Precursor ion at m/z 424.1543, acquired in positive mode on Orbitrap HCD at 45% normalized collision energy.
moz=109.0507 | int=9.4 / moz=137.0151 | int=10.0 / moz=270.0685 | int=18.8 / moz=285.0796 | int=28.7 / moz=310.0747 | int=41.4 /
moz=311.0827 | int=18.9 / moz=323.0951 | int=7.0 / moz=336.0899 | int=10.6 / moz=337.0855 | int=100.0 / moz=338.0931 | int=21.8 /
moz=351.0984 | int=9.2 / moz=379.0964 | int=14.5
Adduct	[M+H]+
Candidate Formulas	C18H31FNO3PS2 (+0.8 ppm), C16H26FN3O7S (-1.2 ppm), C22H22ClN5O2 (+1.9 ppm), C14H23ClF5N5O2 (+2.3 ppm), C14H26ClF4N5OS (-3.0 ppm); 88 CHNOPSFCl formulas within 5 ppm
Formula	C22H22ClN5O2
Class	Benzodiazepines / 1,4-benzodiazepines
Smiles	CCNC(=O)CC1N=C(c2ccc(Cl)cc2)c2cc(OC)ccc2-n2c(C)nnc21
